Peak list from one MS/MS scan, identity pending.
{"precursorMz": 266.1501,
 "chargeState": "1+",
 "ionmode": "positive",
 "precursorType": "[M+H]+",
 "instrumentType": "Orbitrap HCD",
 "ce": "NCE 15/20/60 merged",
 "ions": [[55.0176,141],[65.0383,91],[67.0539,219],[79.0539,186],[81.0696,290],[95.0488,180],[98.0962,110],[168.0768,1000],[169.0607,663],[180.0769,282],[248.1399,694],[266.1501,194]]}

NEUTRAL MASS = 265.1426
FRAGMENTS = 248.1399 C13H18N3O2+, 180.0769 C8H10N3O2+, 168.0768 C7H10N3O2+, 81.0696 C6H9+, 67.0539 C5H7+
NEUTRAL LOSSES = H2O (water) to 248.1399
FORMULA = C13H19N3O3
RDBE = 6
SMILES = Cc1n[nH]c(=O)c(C(=O)NCC2CCCC2O)c1C
